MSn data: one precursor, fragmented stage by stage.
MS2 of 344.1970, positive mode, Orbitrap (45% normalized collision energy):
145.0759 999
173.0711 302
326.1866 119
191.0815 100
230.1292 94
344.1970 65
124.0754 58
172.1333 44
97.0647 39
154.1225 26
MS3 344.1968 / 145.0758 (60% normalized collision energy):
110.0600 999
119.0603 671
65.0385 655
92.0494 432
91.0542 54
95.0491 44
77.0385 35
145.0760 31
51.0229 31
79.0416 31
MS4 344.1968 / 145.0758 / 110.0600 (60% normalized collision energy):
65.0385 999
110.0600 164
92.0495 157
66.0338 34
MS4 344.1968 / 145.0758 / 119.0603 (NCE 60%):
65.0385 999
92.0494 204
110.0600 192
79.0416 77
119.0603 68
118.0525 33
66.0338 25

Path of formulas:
C19H26N3O3+, minus C10H17NO3 gives C9H9N2+, minus C2H2 gives C7H7N2+
Adduct: [M+H]+
Formula: C19H25N3O3
Smiles: Cc1cccn2cc(CC(=O)N3CC(C)OC4(CCOCC4)C3)nc12
